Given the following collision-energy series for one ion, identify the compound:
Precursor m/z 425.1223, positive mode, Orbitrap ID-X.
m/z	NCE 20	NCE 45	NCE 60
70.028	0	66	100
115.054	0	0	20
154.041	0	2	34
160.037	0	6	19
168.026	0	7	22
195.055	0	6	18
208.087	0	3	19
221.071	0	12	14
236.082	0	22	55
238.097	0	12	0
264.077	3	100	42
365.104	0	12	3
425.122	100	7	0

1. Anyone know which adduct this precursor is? [M+H]+
2. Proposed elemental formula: C22H15F3N4O2
3. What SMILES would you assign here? Nc1nccc(Oc2ccc3c(C(=O)Nc4cccc(C(F)(F)F)c4)cccc3c2)n1
